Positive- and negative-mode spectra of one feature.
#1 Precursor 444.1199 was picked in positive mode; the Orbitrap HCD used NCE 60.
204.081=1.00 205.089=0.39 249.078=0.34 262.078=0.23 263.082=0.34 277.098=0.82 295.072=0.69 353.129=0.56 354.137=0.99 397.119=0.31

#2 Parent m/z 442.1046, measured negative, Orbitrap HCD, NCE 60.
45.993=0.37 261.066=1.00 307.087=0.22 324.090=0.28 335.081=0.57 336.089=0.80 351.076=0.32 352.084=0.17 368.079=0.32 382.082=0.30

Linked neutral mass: 443.1126 from 444.1199 as [M+H]+; 443.1119 from 442.1046 as [M-H]-
Formula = C24H17N3O6
Fragments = from the [M-H]- precursor, 382.082 C22H12N3O4-, 368.079 C22H12N2O4-, 335.081 C22H11N2O2-, 261.066 C16H9N2O2-, 45.993 NO2-
Name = QNZ46
Smiles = COc1ccc2nc(C=Cc3cccc([N+](=O)[O-])c3)n(-c3ccc(C(=O)O)cc3)c(=O)c2c1
